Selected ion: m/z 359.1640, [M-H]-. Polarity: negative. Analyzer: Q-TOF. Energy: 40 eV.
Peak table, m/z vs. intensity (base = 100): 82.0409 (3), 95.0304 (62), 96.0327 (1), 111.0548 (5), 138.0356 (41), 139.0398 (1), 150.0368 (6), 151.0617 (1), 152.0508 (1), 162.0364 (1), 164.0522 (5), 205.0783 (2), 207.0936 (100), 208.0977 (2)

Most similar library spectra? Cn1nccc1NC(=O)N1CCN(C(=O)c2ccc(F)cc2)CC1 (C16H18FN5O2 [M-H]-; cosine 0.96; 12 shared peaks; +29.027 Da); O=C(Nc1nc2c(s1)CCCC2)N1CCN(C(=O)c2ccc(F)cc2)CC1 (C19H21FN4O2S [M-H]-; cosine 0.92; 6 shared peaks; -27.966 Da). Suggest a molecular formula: C17H21FN6O2. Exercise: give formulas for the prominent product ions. 207.0936 C11H12FN2O-; 138.0356 C7H5FNO-; 95.0304 C6H4F-. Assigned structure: CC(NC(=O)N1CCN(C(=O)c2ccc(F)cc2)CC1)c1ncnn1C. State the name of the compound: 4-(4-fluorobenzoyl)-N-[1-(1-methyl-1H-1,2,4-triazol-5-yl)ethyl]piperazine-1-carboxamide.
